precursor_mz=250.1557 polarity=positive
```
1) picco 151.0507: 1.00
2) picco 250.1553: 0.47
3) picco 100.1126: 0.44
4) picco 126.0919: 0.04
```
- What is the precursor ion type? [M+H]+
- Provide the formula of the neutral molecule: C13H19N3O2
- Note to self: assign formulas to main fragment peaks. 151.0507 C7H7N2O2+, 126.0919 C7H12NO+, 100.1126 C6H14N+
- 2D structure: c1(NC(=O)N2CCC(C)CC2)cccc(OC)n1
- Instrument: Bruker timsTOF Pro 2
- Which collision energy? 20 eV
- CCS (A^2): 158.3
